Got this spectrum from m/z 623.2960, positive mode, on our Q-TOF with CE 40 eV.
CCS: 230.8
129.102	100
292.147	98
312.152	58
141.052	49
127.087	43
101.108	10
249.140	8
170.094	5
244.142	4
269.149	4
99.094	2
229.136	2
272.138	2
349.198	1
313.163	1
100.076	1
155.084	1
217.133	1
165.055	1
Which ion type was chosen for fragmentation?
[2M+H]+
Formula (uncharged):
C15H19F2N3O2
Which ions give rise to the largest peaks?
312.152 C15H20F2N3O2+; 249.140 C14H18FN2O+; 129.102 C6H13N2O+; 127.087 C6H11N2O+; 101.108 C5H13N2+
Contained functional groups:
lactam, urea, benzene ring, piperazine
Deduced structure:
CC1CN(C(=O)NCc2ccc(C(F)F)cc2)CC(=O)N1C
